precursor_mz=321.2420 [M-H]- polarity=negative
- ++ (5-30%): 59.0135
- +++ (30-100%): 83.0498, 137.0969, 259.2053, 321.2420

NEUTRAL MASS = 322.2508
FORMULA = C20H34O3
RDBE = 4
CLASS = Lipids and lipid-like molecules > Prenol lipids > Diterpenoids
GROUPS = carboxylic acid, alcohol
SMILES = C=C1CCC2C(C)(C)CC(O)CC2(C)C1CCC(C)CC(=O)O
INSTRUMENT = Orbitrap ID-X
COLLISION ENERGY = NCE 60%
